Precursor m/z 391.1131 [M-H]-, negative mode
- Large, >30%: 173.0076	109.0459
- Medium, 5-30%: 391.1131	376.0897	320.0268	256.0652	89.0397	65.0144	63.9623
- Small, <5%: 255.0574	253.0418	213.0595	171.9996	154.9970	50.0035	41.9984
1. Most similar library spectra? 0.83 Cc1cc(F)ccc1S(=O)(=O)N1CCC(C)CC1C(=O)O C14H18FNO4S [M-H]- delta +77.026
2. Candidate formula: C19H21FN2O4S
3. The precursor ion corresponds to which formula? C19H20FN2O4S-
4. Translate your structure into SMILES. Cc1cc(F)ccc1S(=O)(=O)Nc1ccc2c(c1)N(C)C(=O)C(C)(C)CO2
5. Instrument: Orbitrap ID-X, MSn scans merged into one pseudo-MS2
6. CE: NCE 20/40/45/60 merged
